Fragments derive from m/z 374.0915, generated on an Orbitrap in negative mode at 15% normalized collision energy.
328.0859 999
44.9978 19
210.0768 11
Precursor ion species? [M+HCOO]-. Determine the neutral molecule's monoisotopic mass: 329.0933. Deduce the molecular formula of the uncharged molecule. C14H19NO6S. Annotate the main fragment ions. 328.0859 C14H18NO6S-. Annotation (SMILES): COc1cc(C(=O)NC2CCS(=O)(=O)C2)cc(OC)c1OC.
